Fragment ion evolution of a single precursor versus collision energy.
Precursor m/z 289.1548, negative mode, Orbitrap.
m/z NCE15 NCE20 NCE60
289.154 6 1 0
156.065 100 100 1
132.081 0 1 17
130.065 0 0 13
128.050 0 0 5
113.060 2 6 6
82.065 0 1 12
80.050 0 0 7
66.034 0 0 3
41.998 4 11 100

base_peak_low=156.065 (C7H10NO3-); base_peak_high=41.998 (CNO-)
ADDUCT: [M-H]-
FRAGMENTS: 156.065 C7H10NO3-; 132.081 C9H10N-; 130.065 C9H8N-; 82.065 C5H8N-; 41.998 CNO-
FORMULA: C16H22N2O3
SMILES: CCC(C)C(NC(=O)N1CCCc2ccccc21)C(=O)O
